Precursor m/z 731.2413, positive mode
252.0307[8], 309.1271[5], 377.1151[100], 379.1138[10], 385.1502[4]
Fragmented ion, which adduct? [2M+Na]+
Assigned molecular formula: C16H22N2O5S
Degrees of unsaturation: 7
Detected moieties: carboxylic acid, amide, sulfonamide, benzene ring, pyrrolidine
Report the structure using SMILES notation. CCC1(C(=O)O)CCCN1S(=O)(=O)c1ccc(C)c(NC(C)=O)c1
Putative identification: 1-(3-acetamido-4-methylbenzenesulfonyl)-2-ethylpyrrolidine-2-carboxylic acid
Which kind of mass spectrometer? Bruker timsTOF Pro 2
Which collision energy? 40 eV
CCS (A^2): 253.6
